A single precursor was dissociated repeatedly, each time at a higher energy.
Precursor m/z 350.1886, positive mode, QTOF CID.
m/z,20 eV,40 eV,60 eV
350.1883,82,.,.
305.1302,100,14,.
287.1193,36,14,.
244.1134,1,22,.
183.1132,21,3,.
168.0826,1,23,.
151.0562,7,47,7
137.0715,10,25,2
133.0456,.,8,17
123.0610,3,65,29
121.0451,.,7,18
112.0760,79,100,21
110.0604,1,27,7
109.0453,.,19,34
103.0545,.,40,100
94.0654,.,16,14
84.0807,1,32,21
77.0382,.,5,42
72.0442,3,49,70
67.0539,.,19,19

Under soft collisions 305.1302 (C16H18FN2O3+) leads; under hard collisions 103.0545 (C8H7+) leads.
1. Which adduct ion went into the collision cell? [M+H]+
2. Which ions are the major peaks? 305.1302 C16H18FN2O3+; 287.1193 C16H16FN2O2+; 244.1134 C15H15FNO+; 183.1132 C9H15N2O2+; 168.0826 C9H11FNO+; 151.0562 C9H8FO+; 137.0715 C7H9N2O+; 133.0456 C9H6F+
3. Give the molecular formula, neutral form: C18H24FN3O3
4. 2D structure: CN(C)C(=O)N1CCC(C(=O)NC2(c3ccccc3F)COC2)CC1
